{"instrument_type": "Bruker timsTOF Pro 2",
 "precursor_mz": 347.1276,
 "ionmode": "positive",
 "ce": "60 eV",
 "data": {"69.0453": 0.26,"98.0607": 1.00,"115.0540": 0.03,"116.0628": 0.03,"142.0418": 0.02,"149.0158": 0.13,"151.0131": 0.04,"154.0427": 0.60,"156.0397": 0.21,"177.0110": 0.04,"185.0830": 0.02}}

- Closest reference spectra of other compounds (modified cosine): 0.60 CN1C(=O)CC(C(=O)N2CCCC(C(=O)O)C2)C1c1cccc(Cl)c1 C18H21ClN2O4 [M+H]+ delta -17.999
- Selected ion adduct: [M+H]+
- Possible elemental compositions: C17H19ClN4O2 (+1.9 ppm), C12H27O7PS (-3.4 ppm), C10H21F2N4O5P (-4.2 ppm), C13H25F2O4PS (+6.9 ppm); 89 CHNOPSFCl formulas within 10 ppm
- Elemental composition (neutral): C17H19ClN4O2
- Predicted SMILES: CN1C(=O)CC(C(=O)NCCn2ccnc2)C1c1cccc(Cl)c1
